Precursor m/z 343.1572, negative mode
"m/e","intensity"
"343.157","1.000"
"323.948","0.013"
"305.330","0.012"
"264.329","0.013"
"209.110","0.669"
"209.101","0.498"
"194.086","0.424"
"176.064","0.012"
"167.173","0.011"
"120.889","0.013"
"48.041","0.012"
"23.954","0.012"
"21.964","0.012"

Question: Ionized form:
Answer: [M-H]-
Question: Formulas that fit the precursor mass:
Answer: C18H21FN4O2 (-1.1 ppm), C9H23F2N8O2P (-1.4 ppm), C13H21F5N4O (+2.7 ppm), C10H22F2N6O5 (+7.3 ppm), C13H27F2N2O4P (-9.2 ppm); 52 CHNOPSFCl formulas within 10 ppm
Question: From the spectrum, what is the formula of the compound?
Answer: C18H21FN4O2
Question: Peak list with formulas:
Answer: 209.110 C11H14FN2O-, 194.086 C10H11FN2O-
Question: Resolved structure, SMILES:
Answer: COc1cc(F)ccc1N1CCN(C(=O)Nc2ccnc(C)c2)CC1
Question: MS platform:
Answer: Bruker timsTOF Pro 2
Question: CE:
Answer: 20/40/60 eV combined
Question: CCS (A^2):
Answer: 209.5
